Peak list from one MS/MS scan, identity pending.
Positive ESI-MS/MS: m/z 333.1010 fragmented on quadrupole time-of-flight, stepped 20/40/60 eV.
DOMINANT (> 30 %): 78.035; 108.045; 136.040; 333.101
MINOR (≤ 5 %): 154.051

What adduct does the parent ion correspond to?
[M+H]+
Uncharged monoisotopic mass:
332.0928
What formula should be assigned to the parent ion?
C17H18ClN2O3+
Assign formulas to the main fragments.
136.040 C7H6NO2+, 108.045 C6H6NO+, 78.035 C5H4N+
Assign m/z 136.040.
C7H6NO2+
Name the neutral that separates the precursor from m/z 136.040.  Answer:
C10H12ClNO
Neutral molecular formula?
C17H17ClN2O3
Degrees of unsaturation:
10
Structural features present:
amide, methoxy, benzene ring, pyridine, pyrrolidine, aryl chloride
In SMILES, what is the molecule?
COc1cccnc1C(=O)N1CCC(Oc2ccc(Cl)cc2)C1
